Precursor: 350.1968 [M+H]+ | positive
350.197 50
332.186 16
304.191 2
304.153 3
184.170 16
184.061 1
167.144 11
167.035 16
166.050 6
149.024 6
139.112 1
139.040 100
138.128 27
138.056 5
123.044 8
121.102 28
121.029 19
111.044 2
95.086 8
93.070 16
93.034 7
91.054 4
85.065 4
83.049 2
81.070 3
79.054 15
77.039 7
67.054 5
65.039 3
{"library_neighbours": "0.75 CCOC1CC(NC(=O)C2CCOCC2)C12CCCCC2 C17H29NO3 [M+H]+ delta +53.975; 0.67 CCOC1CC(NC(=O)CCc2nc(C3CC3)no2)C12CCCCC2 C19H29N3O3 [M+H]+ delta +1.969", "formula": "C19H27NO5", "fragments": "139.040 C7H7O3+; 138.128 C9H16N+; 121.102 C9H13+", "smiles": "CCOC1CC(NC(=O)c2c(C)coc2CC(=O)O)C12CCCCC2", "name": "2-[3-({3-ethoxyspiro[3.5]nonan-1-yl}carbamoyl)-4-methylfuran-2-yl]acetic acid", "instrument": "Bruker timsTOF Pro 2", "collision_energy": "stepped 20/40/60 eV", "ccs": "181.7"}
